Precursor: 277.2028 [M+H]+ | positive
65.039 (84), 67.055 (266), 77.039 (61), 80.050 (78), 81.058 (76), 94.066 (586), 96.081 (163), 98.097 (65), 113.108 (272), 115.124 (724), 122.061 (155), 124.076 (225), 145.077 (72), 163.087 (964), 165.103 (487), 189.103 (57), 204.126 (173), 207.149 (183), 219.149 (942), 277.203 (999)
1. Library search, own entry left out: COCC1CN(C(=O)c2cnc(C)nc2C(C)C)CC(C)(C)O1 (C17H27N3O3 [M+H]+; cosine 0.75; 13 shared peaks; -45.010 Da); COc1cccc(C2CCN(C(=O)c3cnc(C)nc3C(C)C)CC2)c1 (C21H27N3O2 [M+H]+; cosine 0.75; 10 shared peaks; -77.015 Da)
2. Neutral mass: 276.1950
3. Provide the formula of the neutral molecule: C15H24N4O
4. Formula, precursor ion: C15H25N4O+
5. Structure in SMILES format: Cc1ncc(C(=O)N2CC(C)NC(C)C2)c(C(C)C)n1
6. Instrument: Bruker timsTOF Pro 2
7. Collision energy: 20/40/60 eV combined
8. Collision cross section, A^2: 171.3
